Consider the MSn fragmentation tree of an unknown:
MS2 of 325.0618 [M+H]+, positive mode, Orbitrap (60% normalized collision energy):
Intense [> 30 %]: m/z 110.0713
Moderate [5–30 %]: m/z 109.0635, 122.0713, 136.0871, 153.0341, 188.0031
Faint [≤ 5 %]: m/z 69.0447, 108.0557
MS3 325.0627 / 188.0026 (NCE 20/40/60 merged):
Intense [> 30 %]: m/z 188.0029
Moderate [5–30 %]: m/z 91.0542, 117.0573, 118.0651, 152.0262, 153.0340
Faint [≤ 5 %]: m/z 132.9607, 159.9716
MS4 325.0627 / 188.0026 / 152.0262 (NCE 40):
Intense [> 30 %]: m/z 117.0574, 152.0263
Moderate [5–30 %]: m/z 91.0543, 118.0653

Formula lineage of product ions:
C14H15Cl2N4O+, minus C6H7N3O gives C8H8Cl2N+, minus ClH gives C8H7ClN+
Question: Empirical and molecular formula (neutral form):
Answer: C14H14Cl2N4O
Question: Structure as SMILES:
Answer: CC(C(=O)Nc1cc(Cl)ccc1Cl)N1CCn2ccnc21
